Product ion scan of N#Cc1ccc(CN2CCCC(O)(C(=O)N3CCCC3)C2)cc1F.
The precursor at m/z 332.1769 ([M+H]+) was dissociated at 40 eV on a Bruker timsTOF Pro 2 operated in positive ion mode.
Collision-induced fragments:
134.041	100	C8H5FN+
233.109	82	C13H14FN2O+
98.061	31	C5H8NO+
243.094	23	C14H12FN2O+
163.068	14	C9H8FN2+
72.082	9	C4H10N+
332.177	3	C18H23FN3O2+
107.030	3	C7H4F+
100.077	3	C5H10NO+
205.078	2	C11H10FN2O+
